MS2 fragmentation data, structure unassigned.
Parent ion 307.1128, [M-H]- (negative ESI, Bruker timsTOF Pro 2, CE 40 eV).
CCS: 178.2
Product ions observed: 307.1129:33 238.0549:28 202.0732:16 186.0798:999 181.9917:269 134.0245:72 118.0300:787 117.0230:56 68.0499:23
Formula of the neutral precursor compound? C15H20N2O3S. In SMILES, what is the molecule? CC(C)(C#N)C(=O)Nc1ccc(S(=O)(=O)C(C)(C)C)cc1.
